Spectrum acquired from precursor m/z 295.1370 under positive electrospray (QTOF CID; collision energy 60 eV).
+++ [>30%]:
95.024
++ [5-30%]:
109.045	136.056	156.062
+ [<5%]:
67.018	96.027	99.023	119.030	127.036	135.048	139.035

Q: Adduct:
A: [M+H]+
Q: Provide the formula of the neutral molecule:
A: C14H16F2N4O
Q: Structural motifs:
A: amide, tertiary amine, benzene ring, pyrazole, aryl fluoride
Q: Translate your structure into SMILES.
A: CN(C)C(CNC(=O)c1cc[nH]n1)c1c(F)cccc1F
Q: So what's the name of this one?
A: N-[2-(2,6-difluorophenyl)-2-(dimethylamino)ethyl]-1H-pyrazole-3-carboxamide
